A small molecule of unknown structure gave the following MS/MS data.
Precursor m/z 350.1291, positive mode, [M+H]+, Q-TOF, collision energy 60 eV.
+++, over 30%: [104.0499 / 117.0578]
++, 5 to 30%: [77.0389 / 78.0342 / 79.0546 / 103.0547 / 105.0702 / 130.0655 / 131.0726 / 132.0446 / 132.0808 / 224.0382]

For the [M+H]+ case the neutral comes to 350.1291 - 1.0073 = 349.1218 Da.
Taking C15H19N5O3S from the 79 candidates at 10 ppm (+2.8 ppm error, RDBE 9).
Consistent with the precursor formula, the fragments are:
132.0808 C9H10N+, loss of C6H10N4O3S
132.0446 C8H6NO+, loss of C7H14N4O2S
131.0726 C9H9N+, loss of C6H11N4O3S
130.0655 C9H8N+, loss of C6H12N4O3S
117.0578 C8H7N+, loss of C7H13N4O3S
104.0499 C7H6N+, loss of C8H14N4O3S
77.0389 C6H5+, loss of C9H15N5O3S; phenyl
For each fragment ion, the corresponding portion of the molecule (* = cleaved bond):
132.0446 *CNC(=O)c1cccc(*)c1
77.0389 *c1cccc(*)c1
Result: 3-(1,1-dioxo-1lambda6,2-thiazolidin-2-yl)-N-[(4-ethyl-4H-1,2,4-triazol-3-yl)methyl]benzamide | C15H19N5O3S | CCn1cnnc1CNC(=O)c1cccc(N2CCCS2(=O)=O)c1
